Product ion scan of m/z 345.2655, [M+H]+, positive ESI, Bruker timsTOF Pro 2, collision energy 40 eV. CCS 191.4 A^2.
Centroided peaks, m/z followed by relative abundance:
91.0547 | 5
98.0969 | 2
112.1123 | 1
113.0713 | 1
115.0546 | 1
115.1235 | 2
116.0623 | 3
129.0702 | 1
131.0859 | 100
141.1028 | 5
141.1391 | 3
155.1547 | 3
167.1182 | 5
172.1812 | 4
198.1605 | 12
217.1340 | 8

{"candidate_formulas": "C20H32N4O (+1.8 ppm), C18H37N2O2P (-3.0 ppm), C17H36N4OS (-8.0 ppm); 11 CHNOPSFCl formulas within 10 ppm", "formula": "C20H32N4O", "fragments": "217.1340 C13H17N2O+; 198.1605 C10H20N3O+; 131.0859 C10H11+", "rdbe": "7", "smiles": "CN1CCN(CCNC(=O)NCc2ccc(C3CC3)cc2)CC1(C)C"}
